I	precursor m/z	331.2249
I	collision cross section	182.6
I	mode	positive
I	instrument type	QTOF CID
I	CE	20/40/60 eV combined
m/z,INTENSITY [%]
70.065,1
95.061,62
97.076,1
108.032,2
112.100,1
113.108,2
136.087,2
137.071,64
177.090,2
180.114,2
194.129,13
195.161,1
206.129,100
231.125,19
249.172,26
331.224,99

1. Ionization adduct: [M+H]+
2. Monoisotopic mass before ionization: 330.2168
3. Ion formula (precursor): C17H27N6O+
4. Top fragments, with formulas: 249.172 C13H21N4O+, 231.125 C12H15N4O+, 206.129 C11H16N3O+, 194.129 C10H16N3O+, 137.071 C7H9N2O+, 95.061 C5H7N2+
5. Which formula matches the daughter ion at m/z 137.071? C7H9N2O+
6. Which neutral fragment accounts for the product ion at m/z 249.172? C4H6N2
7. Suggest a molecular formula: C17H26N6O
8. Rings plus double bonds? 8
9. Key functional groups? amide; tertiary amine; imidazole; pyrazole
10. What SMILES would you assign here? CCCc1cc(C(=O)N2CCCN(Cc3nccn3C)CC2)[nH]n1
11. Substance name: 1-[(1-methyl-1H-imidazol-2-yl)methyl]-4-(3-propyl-1H-pyrazole-5-carbonyl)-1,4-diazepane
